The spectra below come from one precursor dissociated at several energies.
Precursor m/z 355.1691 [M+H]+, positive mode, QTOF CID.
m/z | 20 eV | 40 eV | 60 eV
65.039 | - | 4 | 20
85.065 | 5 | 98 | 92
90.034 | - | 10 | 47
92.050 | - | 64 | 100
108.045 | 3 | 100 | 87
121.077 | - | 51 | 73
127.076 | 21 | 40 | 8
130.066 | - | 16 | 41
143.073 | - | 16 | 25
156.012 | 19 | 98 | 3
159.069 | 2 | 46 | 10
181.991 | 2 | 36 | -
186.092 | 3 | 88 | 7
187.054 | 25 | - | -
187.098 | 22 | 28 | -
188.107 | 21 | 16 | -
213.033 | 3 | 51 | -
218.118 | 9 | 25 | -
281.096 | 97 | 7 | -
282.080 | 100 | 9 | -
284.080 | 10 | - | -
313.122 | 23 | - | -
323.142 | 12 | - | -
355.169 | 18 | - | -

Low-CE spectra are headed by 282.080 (C13H16NO4S+); high-CE spectra are headed by 92.050 (C6H6N+).
Fragments: 323.142 C16H23N2O3S+; 313.122 C14H21N2O4S+; 282.080 C13H16NO4S+; 281.096 C13H17N2O3S+; 218.118 C13H16NO2+; 188.107 C12H14NO+; 186.092 C12H12NO+; 181.991 C7H4NO3S+
Formula: C17H26N2O4S
Name: 2-(1-methoxycyclobutyl)-N-{4-[methyl(propan-2-yl)sulfamoyl]phenyl}acetamide
Smiles: COC1(CC(=O)Nc2ccc(S(=O)(=O)N(C)C(C)C)cc2)CCC1
